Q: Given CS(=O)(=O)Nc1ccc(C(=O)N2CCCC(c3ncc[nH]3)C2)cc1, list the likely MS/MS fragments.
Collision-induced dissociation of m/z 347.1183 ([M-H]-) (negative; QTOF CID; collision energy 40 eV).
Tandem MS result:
+++ [> 30 %]: [150.1036	269.1404]
++ [5–30 %]: [148.0881	267.1256	347.1178]
+ [≤ 5 %]: [151.1004	267.1171]
Ion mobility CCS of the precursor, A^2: 197.2
